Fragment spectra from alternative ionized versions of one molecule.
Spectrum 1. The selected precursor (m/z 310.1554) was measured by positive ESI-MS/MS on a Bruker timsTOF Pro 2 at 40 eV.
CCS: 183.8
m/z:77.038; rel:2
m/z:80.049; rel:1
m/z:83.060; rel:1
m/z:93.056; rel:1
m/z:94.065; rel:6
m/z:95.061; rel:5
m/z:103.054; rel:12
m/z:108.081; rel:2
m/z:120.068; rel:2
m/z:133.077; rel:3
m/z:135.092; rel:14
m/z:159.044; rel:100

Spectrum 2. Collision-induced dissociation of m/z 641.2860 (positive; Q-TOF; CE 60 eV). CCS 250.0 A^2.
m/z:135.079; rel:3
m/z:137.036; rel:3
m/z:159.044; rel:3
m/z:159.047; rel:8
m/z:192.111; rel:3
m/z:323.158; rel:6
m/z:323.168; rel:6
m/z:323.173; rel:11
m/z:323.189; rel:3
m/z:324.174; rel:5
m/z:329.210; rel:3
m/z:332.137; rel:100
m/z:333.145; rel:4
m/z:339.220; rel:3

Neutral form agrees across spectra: 309.1481 from 310.1554 as [M+H]+, 309.1484 from 641.2860 as [2M+Na]+.
Suggest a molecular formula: C18H19N3O2. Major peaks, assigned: from the [2M+Na]+ precursor, 332.137 C18H19N3NaO2+. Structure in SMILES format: Cc1ccc2oc(C(=O)N3CCCC3c3cnn(C)c3)cc2c1.
